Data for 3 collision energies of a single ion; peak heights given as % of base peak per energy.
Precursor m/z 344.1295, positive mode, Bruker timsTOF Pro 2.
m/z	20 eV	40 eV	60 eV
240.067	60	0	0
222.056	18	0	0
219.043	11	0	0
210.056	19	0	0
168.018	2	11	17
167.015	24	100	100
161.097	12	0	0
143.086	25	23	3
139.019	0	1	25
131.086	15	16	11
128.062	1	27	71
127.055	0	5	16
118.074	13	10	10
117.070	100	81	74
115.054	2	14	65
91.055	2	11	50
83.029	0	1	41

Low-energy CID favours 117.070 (C9H9+), whereas high-energy CID favours 167.015 (C8H4FO3+).
Adduct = [M+H]+
Fragments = 240.067 C11H11FNO4+; 222.056 C11H9FNO3+; 210.056 C10H9FNO3+; 167.015 C8H4FO3+; 143.086 C11H11+; 139.019 C7H4FO2+; 131.086 C10H11+; 128.062 C10H8+
Formula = C19H18FNO4
Smiles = O=C(O)c1ccc(C(=O)NC2CCOC(c3ccccc3)C2)c(F)c1
